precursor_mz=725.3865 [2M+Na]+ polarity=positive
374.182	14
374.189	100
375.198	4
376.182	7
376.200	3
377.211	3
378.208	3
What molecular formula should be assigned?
C18H29N3O2S
Which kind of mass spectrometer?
Bruker timsTOF Pro 2
Which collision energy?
40 eV
CCS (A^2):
285.9
